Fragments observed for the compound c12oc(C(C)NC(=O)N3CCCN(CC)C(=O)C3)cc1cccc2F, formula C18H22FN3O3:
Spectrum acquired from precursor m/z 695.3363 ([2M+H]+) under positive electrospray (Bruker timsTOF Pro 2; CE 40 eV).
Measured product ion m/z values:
Abundant (above 30% of base peak):
186.123 [C8H16N3O2+] 163.056 [C10H8FO+] 143.118 [C7H15N2O+]
Less abundant (5-30%):
164.071 186.130 141.103 [C7H13N2O+]
CCS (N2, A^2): 242.3
